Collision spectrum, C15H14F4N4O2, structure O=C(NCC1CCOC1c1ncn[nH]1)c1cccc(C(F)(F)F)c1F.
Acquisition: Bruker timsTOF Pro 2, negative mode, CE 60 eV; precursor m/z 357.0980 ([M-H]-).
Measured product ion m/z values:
m/z | Abundance | Annotation
:-: | :-: | :-:
92.9978 | 0.06 | 
143.0118 | 1.00 | C7H2F3-
163.0181 | 0.59 | C7H3F4-
Collision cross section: 182.8
